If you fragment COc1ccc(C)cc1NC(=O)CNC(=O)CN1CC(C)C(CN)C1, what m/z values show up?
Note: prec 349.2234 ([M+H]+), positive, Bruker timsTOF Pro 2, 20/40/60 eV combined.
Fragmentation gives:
67.054 13 C5H7+
84.081 84 C5H10N+
98.097 37 C6H12N+
110.097 18 C7H12N+
127.123 71 C7H15N2+
184.145 32 C9H18N3O+
212.138 16
349.224 100 C18H29N4O3+
Collision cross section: 192.0
